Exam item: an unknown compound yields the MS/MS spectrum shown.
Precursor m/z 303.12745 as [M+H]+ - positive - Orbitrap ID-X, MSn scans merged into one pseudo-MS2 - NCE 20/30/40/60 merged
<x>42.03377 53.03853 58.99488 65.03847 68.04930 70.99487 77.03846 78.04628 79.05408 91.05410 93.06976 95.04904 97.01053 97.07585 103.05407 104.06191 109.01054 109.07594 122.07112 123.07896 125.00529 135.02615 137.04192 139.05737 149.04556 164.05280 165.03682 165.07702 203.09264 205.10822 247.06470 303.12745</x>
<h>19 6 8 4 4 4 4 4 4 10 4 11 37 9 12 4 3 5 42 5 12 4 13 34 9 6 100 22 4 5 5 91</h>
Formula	C15H18N4OS
Smiles	Cc1nn(C)cc1C=NNC(=O)c1csc2c1CCCC2
Name	N'-[(E)-(1,3-dimethyl-1H-pyrazol-4-yl)methylidene]-4,5,6,7-tetrahydro-1-benzothiophene-3-carbohydrazide
